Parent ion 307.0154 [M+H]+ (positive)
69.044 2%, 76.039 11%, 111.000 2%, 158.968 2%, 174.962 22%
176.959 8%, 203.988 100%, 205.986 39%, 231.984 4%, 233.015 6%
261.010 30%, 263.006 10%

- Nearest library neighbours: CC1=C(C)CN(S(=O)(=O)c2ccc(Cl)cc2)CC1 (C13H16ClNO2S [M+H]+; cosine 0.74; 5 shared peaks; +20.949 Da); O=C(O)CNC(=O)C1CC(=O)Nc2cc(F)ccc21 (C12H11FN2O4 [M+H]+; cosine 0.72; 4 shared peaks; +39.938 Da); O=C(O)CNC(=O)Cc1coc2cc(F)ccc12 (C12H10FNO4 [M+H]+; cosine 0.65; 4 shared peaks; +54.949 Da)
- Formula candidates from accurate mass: C16H9ClF2S (-0.1 ppm), C10H11ClN2O5S (+1.3 ppm), C16H6N2O3S (-5.8 ppm), C7H6F4N2O7 (-9.8 ppm); 83 CHNOPSFCl formulas within 10 ppm
- Elemental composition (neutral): C10H11ClN2O5S
- What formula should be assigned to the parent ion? C10H12ClN2O5S+
- Annotate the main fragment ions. 261.010 C9H10ClN2O3S+, 233.015 C8H10ClN2O2S+, 203.988 C7H7ClNO2S+, 174.962 C6H4ClO2S+, 76.039 C2H6NO2+
- Annotated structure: O=C(O)CNC(=O)CNS(=O)(=O)c1ccccc1Cl
- Give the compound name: 2-[2-(2-chlorobenzenesulfonamido)acetamido]acetic acid
- Instrument: Bruker timsTOF Pro 2
- CE: 20 eV
- Collision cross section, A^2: 164.6
